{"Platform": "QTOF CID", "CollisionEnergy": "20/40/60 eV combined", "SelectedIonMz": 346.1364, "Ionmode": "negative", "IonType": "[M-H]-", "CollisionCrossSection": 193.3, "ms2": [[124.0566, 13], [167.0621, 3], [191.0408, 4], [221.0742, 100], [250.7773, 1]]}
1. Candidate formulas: C13H28ClFNO4P (+2.4 ppm), C18H19F2N3O2 (-2.5 ppm), C13H25N5O2S2 (-3.7 ppm), C13H25ClF3N3S (+7.8 ppm), C11H22ClN9S (+8.5 ppm); 62 CHNOPSFCl formulas within 10 ppm
2. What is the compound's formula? C18H19F2N3O2
3. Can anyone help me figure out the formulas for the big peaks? 221.0742 C11H10FN2O2-, 124.0566 C7H7FN-
4. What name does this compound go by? 3-{[(5-fluoro-2-methylphenyl)carbamoyl]amino}-2-[(4-fluorophenyl)methyl]propanamide
5. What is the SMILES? Cc1ccc(F)cc1NC(=O)NCC(Cc1ccc(F)cc1)C(N)=O
